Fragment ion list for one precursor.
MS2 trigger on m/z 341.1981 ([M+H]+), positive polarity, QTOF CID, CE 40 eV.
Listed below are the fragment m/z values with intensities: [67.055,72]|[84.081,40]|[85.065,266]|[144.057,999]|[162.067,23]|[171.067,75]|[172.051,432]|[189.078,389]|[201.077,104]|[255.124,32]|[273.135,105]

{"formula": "C19H24N4O2", "groups": "amide; pyridine; pyrazole", "smiles": "O=C(c1cc(-n2cccn2)ccn1)N(CC1CCCO1)C1CCCC1"}
